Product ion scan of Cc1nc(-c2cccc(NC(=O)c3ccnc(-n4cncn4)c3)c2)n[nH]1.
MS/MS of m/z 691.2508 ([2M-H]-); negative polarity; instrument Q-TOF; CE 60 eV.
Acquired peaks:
145.0509 -> 7.7 C7H5N4-,
145.0588 -> 5.5,
199.0630 -> 100.0 C10H7N4O-,
200.0591 -> 5.1,
317.1258 -> 2.4 C16H13N8-,
345.1212 -> 66.0 C17H13N8O-
